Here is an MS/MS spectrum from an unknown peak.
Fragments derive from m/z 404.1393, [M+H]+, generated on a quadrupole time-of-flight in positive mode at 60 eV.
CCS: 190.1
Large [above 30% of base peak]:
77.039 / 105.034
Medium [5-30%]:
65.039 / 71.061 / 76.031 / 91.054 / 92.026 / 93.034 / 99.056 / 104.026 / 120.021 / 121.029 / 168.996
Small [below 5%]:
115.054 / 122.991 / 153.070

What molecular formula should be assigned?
C18H21N5O4S
Annotated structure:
C1CN(S(=O)(=O)c2cccc(C(=O)NCCC3(CCC#C)N=N3)c2)CC(=O)N1
